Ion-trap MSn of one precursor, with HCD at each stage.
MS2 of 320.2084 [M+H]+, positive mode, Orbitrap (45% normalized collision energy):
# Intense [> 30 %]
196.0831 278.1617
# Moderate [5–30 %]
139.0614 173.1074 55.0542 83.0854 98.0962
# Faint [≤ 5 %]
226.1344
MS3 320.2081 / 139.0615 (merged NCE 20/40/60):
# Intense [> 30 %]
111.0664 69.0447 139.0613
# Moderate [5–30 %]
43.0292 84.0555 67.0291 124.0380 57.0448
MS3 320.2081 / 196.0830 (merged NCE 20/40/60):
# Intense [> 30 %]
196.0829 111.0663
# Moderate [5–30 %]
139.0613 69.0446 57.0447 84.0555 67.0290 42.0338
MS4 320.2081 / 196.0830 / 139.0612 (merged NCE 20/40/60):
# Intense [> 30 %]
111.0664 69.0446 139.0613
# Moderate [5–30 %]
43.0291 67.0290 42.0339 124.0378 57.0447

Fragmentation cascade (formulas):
C16H26N5O2+, minus C9H16 gives C7H10N5O2+, minus C2H3NO gives C5H7N4O+
formula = C16H25N5O2
smiles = C1CCCC(Nc2nc3c(c(=O)n(C)c(=O)n3C)n2C(C)C)C1
